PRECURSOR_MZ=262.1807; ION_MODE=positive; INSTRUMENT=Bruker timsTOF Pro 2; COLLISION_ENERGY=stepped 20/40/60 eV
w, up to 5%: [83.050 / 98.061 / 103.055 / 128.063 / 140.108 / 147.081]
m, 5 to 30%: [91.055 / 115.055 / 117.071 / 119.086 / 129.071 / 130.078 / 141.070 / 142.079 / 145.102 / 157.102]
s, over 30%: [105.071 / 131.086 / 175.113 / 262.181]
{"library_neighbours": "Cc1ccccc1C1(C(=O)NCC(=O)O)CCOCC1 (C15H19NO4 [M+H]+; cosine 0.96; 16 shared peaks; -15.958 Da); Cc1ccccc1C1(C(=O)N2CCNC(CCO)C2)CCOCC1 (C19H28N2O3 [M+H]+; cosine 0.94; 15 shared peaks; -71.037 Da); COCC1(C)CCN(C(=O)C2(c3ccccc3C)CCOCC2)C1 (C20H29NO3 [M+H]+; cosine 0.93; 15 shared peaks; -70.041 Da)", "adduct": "[M+H]+", "formula": "C16H23NO2", "precursor_ion": "C16H24NO2+", "fragments": "175.113 C12H15O+; 131.086 C10H11+; 105.071 C8H9+", "smiles": "Cc1ccccc1C1(C(=O)NC(C)C)CCOCC1", "name": "4-(2-methylphenyl)-N-(propan-2-yl)oxane-4-carboxamide"}
